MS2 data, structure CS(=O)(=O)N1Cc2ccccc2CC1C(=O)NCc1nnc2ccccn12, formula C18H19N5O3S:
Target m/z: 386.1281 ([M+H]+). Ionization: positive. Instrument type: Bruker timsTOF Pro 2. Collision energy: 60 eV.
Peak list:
High (> 30 %): m/z 132.056 [C7H6N3+] / 130.066 [C9H8N+] / 120.056 [C6H6N3+]
Mid (5–30 %): m/z 175.061 [C8H7N4O+] / 132.082 [C9H10N+] / 103.054 [C8H7+] / 78.034
Low (≤ 5 %): m/z 149.083 [C7H9N4+] / 117.058 [C8H7N+] / 93.045 / 77.038 [C6H5+]
Collision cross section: 184.2
